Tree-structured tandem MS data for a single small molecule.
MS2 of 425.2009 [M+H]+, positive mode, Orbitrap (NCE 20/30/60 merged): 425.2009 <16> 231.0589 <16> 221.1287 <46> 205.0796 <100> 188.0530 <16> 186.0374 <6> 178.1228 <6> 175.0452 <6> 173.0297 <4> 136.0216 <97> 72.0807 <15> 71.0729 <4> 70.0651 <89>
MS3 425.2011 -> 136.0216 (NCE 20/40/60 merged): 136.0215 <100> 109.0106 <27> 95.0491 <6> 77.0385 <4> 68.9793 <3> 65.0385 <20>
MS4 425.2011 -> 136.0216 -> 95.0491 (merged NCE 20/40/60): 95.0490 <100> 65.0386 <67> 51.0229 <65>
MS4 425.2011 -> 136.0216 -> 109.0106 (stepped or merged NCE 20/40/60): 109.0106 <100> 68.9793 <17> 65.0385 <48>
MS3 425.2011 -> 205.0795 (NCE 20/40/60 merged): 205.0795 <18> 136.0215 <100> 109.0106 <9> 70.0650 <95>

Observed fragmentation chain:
C23H29N4O2S+ -(C16H23N3O2)-> C7H6NS+ -(CHN)-> C6H5S+
C23H29N4O2S+ -(C12H16N2O2)-> C11H13N2S+
1. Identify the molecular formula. C23H28N4O2S
2. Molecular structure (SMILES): CN(C)CCOc1cccc(CNC(=O)N2CCCC2c2nc3ccccc3s2)c1
